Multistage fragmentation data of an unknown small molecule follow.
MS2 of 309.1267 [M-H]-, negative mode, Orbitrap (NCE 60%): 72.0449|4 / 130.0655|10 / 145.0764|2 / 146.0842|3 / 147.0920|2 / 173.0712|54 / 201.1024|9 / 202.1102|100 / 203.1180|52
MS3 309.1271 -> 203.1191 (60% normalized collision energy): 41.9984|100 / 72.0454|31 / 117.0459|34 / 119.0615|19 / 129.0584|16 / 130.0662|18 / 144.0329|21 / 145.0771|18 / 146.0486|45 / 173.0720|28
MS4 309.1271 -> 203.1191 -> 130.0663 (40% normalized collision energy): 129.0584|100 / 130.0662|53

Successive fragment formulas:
C15H21N2O3S- -(C3H6O2S)-> C12H15N2O- -(C3H7NO)-> C9H8N-
Q: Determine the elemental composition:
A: C15H22N2O3S
Q: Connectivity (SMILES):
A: CCC(=O)N1CCCc2cc(NS(=O)(=O)C(C)C)ccc21
